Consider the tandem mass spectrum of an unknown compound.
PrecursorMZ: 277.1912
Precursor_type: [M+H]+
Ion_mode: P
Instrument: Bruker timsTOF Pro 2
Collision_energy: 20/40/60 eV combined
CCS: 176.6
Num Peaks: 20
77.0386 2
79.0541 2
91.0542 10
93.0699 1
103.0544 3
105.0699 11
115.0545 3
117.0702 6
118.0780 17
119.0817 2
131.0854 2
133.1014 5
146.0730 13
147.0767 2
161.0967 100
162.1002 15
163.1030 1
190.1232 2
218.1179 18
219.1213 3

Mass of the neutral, [M+H]+ basis: 277.1912 - 1.0073 = 276.1839 Da
Even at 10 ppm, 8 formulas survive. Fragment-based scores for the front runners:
C16H24N2O2 +0.5 ppm, 90%
C13H25FN2O3 -3.6 ppm, 9%
C11H25ClN6 +3.6 ppm, 61%
C9H21FN8O +6.1 ppm, 65%
Fragments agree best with C16H24N2O2, which has 6 rings plus double bonds and a +0.5 ppm error.
Major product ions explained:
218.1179 C13H16NO2+, loss of C3H9N
161.0967 C11H13O+, loss of C5H12N2O
146.0730 C10H10O+, loss of C6H15N2O
118.0780 C9H10+, loss of C7H15N2O2
117.0702 C9H9+, loss of C7H16N2O2
Here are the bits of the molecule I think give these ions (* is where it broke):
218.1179 *C(=O)CNC(=O)c1ccc(C(C)(C)C)cc1
161.0967 *C(=O)c1ccc(C(C)(C)C)cc1
Identified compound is 2-[(4-tert-butylphenyl)formamido]-N-propylacetamide; C16H24N2O2; O=C(NCC(=O)NCCC)c1ccc(C(C)(C)C)cc1
